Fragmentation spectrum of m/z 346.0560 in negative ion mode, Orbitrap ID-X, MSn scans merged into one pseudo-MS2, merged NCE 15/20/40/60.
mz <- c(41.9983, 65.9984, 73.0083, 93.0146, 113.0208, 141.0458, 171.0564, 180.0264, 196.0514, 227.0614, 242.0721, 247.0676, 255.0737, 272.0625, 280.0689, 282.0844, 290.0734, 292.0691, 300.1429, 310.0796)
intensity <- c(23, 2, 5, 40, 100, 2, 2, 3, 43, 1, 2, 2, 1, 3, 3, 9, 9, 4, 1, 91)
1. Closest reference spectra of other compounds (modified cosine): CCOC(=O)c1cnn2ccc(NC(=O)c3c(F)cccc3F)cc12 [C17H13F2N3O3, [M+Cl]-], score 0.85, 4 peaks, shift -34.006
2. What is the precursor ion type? [M+Cl]-
3. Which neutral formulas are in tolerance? C17H11F2N3O (-1.3 ppm), C7H17F4N5S2 (+1.4 ppm), C12H14FN5O2S (+4.4 ppm); 26 CHNOPSFCl formulas within 5 ppm
4. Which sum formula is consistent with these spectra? C17H11F2N3O
5. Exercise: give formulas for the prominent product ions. 310.0796 C17H10F2N3O-, 196.0514 C11H6N3O-, 113.0208 C6H3F2-, 93.0146 C6H2F-, 41.9983 CNO-
6. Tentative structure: O=C(Nc1cnc(-c2ccccc2)nc1)c1ccc(F)c(F)c1
